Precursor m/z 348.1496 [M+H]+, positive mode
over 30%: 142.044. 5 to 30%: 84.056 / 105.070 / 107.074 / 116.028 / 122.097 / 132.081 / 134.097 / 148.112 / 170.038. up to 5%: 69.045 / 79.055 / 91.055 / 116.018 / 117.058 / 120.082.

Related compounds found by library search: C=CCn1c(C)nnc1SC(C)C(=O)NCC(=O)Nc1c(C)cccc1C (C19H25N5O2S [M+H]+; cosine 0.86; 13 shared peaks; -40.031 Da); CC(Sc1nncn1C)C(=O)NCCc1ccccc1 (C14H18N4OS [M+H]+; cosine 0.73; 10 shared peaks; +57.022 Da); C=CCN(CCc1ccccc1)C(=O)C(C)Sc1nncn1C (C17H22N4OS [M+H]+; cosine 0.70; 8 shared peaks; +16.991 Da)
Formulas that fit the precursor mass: C16H21N5O2S (+2.1 ppm), C21H18FN3O (-3.1 ppm), C11H22ClN9S (+4.6 ppm), C15H23ClF5N (-4.6 ppm), C23H22ClN (-5.1 ppm); 65 CHNOPSFCl formulas within 10 ppm
What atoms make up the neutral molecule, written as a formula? C16H21N5O2S
Candidate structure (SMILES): Cc1cccc(C)c1NC(=O)CNC(=O)C(C)Sc1nncn1C
MS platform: Bruker timsTOF Pro 2
Collision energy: 60 eV
CCS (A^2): 181.0
